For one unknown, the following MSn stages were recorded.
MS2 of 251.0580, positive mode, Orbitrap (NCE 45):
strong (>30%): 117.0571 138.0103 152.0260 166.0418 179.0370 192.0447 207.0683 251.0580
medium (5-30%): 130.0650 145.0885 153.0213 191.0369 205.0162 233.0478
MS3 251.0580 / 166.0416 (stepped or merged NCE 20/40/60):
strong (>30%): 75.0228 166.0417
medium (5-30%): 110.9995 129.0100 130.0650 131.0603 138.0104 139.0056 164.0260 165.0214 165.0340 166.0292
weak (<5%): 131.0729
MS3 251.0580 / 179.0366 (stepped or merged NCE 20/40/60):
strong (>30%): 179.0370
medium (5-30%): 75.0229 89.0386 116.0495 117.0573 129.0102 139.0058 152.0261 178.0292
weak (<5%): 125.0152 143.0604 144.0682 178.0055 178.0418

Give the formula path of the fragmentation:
C12H12ClN2O2+, minus C3H4O2 gives C9H8ClN2+
1. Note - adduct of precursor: [M+H]+
2. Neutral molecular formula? C12H11ClN2O2
3. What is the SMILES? c1(-n2ncc(C(=O)O)c2CC)ccc(Cl)cc1
